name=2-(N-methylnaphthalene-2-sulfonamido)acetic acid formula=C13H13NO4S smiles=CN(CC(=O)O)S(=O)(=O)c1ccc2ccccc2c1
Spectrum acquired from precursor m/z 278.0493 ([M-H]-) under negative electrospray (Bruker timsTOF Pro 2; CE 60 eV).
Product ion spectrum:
{"ms2": [[115.055, 0.06], [127.056, 1.00], [143.051, 0.67], [156.083, 0.03]]}
